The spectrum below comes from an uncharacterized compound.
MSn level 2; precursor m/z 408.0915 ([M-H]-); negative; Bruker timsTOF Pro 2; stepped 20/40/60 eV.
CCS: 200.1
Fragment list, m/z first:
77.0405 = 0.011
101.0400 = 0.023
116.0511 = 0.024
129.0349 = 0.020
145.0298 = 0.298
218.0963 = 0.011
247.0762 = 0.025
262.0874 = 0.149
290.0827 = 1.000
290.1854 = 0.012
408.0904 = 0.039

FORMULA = C22H19NO5S
SMILES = c1(=O)c2c(oc3ccccc13)C(=O)N(C1CCS(=O)(=O)C1)C2c1ccc(C)cc1
